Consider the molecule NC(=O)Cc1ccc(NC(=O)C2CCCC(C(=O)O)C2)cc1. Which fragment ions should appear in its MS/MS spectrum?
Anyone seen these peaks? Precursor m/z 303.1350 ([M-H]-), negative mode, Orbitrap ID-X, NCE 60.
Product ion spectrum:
41.998:0.57 106.066:0.56 109.065:0.04 122.061:0.14 132.045:0.04 149.071:1.00 215.131:0.04 216.139:0.14 259.144:0.02
